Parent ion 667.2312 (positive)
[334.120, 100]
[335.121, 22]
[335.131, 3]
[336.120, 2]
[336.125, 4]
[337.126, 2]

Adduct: [2M+H]+
Formula: C19H15N3O3
Fragments: 334.120 C19H16N3O3+
Instrument: Bruker timsTOF Pro 2
Collision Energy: 20 eV
